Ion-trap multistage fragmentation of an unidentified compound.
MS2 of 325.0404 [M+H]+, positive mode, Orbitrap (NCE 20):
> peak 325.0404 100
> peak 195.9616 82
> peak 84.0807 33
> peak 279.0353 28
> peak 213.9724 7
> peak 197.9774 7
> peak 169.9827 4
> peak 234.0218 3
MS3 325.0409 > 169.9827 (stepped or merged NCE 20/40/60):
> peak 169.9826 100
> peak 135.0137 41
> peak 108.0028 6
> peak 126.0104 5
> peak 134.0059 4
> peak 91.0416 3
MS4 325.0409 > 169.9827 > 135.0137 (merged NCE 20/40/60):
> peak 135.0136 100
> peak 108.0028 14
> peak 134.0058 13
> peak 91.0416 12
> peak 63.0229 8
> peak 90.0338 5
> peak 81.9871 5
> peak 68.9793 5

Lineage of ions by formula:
C14H14ClN2O3S+ -(C7H9NO3)-> C7H5ClNS+ -(Cl)-> C7H5NS+
Q: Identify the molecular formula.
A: C14H13ClN2O3S
Q: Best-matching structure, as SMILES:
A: O=C(O)C1CCCCN1C(=O)c1sc2ncccc2c1Cl
